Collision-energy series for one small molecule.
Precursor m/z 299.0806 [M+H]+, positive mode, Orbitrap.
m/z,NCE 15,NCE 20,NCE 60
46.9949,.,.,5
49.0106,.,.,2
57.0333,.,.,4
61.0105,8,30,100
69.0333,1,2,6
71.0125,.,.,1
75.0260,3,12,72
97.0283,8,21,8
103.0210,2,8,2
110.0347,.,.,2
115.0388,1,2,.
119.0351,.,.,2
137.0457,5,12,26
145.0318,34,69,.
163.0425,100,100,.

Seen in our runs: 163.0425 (C6H11O3S+) tops the low-energy scan, 61.0105 (C2H5S+) tops the high-energy scan.
Fragments	163.0425 C6H11O3S+, 145.0318 C6H9O2S+, 137.0457 C5H5N4O+, 97.0283 C5H5O2+, 75.0260 C3H7S+, 61.0105 C2H5S+
Formula	C11H14N4O4S
Smiles	CSCC1OC(n2cnc3c(=O)nc[nH]c32)C(O)C1O
Name	5'-Methylthioinosine
